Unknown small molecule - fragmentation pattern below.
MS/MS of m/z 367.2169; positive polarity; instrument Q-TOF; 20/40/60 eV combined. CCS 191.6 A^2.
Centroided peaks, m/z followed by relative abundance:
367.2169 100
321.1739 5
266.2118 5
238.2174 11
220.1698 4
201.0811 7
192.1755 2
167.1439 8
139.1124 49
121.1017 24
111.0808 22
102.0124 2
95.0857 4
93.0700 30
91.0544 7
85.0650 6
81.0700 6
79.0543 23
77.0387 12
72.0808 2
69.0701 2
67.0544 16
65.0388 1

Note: [M+H]+ assumed; M = 367.2169 - 1.0073 = 366.2096 Da.
formula_candidates=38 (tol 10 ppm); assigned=C18H30N4O2S; error=+1.8 ppm; rdbe=6
Product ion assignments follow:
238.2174 C15H28NO+, loss of C3H3N3OS
167.1439 C11H19O+, loss of C7H12N4OS
139.1124 C9H15O+, loss of C9H16N4OS
121.1017 C9H13+, loss of C9H18N4O2S
111.0808 C7H11O+, loss of C11H20N4OS
93.0700 C7H9+, loss of C11H22N4O2S
79.0543 C6H7+, loss of C12H24N4O2S
77.0387 C6H5+, loss of C12H26N4O2S
67.0544 C5H7+, loss of C13H24N4O2S
This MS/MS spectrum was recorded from CCCN(CC(=O)Nc1nncs1)C1CC(OCC)C12CCCCC2, which has the formula C18H30N4O2S.
Configuration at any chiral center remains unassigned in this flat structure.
